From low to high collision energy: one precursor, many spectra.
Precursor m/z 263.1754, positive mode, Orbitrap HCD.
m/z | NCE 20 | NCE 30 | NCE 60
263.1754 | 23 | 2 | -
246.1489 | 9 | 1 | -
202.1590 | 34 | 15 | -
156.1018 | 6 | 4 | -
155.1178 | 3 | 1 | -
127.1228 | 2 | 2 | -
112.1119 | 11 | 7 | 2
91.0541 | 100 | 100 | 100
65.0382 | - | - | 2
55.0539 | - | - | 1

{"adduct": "[M+H]+", "fragments": "202.1590 C14H20N+, 112.1119 C7H14N+, 91.0541 C7H7+", "formula": "C15H22N2O2", "smiles": "C1(N)CN(C(=O)OCc2ccccc2)CC(C)(C)C1"}
